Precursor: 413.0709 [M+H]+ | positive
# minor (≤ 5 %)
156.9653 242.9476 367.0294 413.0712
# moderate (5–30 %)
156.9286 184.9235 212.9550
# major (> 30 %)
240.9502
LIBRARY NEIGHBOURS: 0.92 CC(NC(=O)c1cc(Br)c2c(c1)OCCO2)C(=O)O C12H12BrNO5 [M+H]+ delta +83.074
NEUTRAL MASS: 412.0634
FORMULA: C17H21BrN2O5
FRAGMENTS: 240.9502 C9H6BrO3+, 212.9550 C8H6BrO2+, 184.9235 C6H2BrO2+
SMILES: CCOC(=O)N1CCC(NC(=O)c2cc(Br)c3c(c2)OCCO3)CC1
INSTRUMENT: Bruker timsTOF Pro 2
COLLISION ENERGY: stepped 20/40/60 eV
CCS: 189.4
